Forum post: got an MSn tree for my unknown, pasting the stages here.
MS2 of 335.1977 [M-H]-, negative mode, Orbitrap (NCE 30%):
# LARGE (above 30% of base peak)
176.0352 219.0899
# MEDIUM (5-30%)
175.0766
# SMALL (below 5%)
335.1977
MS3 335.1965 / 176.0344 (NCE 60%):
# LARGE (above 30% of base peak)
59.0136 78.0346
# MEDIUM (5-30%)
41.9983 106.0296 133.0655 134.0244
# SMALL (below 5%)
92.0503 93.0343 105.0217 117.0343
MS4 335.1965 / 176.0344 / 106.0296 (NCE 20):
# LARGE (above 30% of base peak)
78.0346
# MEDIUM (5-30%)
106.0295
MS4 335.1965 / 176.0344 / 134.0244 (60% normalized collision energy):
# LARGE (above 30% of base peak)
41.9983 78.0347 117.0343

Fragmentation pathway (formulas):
C18H27N2O4-, minus C9H21NO gives C9H6NO3-, minus C2H2O gives C7H4NO2-
Q: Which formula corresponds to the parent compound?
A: C18H28N2O4
Q: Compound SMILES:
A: CCCC(=O)Nc1ccc(OCC(O)CNC(C)C)c(C(C)=O)c1
Q: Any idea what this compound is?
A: acebutolol
